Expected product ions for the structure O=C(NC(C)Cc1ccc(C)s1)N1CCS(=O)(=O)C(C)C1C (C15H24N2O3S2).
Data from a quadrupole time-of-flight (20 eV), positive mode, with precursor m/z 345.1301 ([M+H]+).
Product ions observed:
139.0582,100
141.0535,5
164.0745,88
166.0726,4
182.0638,73
184.0586,4
190.0535,11
233.0956,10
